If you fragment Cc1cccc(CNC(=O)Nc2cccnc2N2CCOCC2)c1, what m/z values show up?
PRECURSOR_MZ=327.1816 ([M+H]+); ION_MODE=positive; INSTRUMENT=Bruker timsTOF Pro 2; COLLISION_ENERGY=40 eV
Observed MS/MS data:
(127.053,6%)  (129.070,7%)  (144.057,15%)(C8H6N3+)  (144.061,7%)  (153.113,13%)
(159.082,11%)  (166.121,9%)  (195.124,100%)(C9H15N4O+)
